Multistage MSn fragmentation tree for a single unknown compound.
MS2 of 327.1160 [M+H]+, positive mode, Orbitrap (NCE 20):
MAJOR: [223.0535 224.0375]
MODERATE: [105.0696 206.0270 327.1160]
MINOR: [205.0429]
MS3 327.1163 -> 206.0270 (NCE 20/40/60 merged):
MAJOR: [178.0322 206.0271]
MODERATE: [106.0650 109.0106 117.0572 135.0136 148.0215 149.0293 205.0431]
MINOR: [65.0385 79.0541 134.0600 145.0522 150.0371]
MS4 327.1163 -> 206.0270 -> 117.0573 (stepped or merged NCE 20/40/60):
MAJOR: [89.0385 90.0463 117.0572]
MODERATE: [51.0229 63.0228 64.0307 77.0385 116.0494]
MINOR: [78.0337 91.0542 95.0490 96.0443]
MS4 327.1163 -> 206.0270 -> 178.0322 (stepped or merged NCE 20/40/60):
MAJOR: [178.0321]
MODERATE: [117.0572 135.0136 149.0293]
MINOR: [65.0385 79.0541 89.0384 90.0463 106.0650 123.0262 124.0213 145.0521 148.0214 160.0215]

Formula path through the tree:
C18H19N2O2S+ -(C8H11N)-> C10H8NO2S+ -(C2HO2S)-> C8H7N+
C18H19N2O2S+ -(C8H11N)-> C10H8NO2S+ -(CO)-> C9H8NOS+
Which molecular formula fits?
C18H18N2O2S
What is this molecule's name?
2,5-DIMETHYL-4-OXO-N-(1-PHENYLETHYL)-4H,5H-THIENO[3,2-C]PYRIDINE-3-CARBOXAMIDE
Deduced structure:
Cc1sc2ccn(C)c(=O)c2c1C(=O)NC(C)c1ccccc1
